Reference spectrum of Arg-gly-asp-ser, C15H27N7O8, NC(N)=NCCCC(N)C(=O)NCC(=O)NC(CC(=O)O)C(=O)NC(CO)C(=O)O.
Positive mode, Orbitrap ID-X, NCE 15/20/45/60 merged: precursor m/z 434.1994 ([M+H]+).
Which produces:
434.1993:420[C15H28N7O8+] 329.1568:30[C12H21N6O5+] 180.0771:22[C8H10N3O2+] 173.0211:44 169.1087:164[C7H13N4O+] 157.1079:21[C6H13N4O+] 154.0976:71[C7H12N3O+] 152.0821:42[C7H10N3O+] 140.0820:23[C6H10N3O+] 127.0867:35[C6H11N2O+] 127.0503:36[C5H7N2O2+] 115.0868:34[C5H11N2O+] 112.0870:210[C5H10N3+] 98.0601:28[C5H8NO+] 97.0761:24[C5H9N2+] 88.0757:25[C4H10NO+] 88.0393:22[C3H6NO2+] 71.0491:61[C4H7O+] 70.0650:999[C4H8N+] 60.0556:102[CH6N3+]
